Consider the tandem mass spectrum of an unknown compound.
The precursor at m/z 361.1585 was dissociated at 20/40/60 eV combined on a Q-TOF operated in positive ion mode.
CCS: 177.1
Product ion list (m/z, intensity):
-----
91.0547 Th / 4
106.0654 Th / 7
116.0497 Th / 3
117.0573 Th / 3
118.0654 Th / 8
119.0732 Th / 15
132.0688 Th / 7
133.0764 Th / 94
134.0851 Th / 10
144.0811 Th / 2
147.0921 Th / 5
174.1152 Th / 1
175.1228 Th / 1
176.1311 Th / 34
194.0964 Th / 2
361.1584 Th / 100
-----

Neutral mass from [M+H]+: 361.1585 - 1.0073 = 360.1512 Da.
Mass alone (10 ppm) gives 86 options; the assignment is C19H24N2O3S, error +1.3 ppm, RDBE 9.
Given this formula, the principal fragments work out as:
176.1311 C11H16N2+, loss of C8H9O3S
134.0851 C8H10N2+, loss of C11H15O3S
133.0764 C8H9N2+, loss of C11H16O3S
119.0732 C8H9N+, loss of C11H16NO3S
118.0654 C8H8N+, loss of C11H17NO3S
The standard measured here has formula C19H24N2O3S and structure CCCN1Cc2cccc(NS(=O)(=O)c3cccc(COC)c3)c2C1.
